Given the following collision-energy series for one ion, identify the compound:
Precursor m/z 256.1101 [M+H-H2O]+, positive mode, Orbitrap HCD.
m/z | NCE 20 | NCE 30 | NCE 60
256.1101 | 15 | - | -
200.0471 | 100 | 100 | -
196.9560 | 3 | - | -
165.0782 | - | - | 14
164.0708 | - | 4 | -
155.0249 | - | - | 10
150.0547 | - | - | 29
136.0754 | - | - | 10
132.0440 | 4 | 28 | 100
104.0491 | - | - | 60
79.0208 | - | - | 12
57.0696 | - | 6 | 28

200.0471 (C9H11ClNO2+) is most intense at low collision energy but is overtaken by 132.0440 (C8H6NO+) at high collision energy.
1. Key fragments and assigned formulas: 200.0471 C9H11ClNO2+, 165.0782 C9H11NO2+, 155.0249 C8H8ClO+, 150.0547 C8H8NO2+, 136.0754 C8H10NO+, 132.0440 C8H6NO+, 57.0696 C4H9+
2. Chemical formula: C13H20ClNO3
3. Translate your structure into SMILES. c1(Cl)c(C(O)CNC(C)(C)C)ccc(O)c1OC
